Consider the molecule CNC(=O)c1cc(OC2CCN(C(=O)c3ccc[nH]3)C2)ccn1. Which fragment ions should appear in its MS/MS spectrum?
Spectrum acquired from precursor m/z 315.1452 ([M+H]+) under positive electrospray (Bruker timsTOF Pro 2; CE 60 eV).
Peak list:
strong (>30%): 94.0297
medium (5-30%): 135.0561 108.0452 70.0667
weak (<5%): 122.0253 96.0452
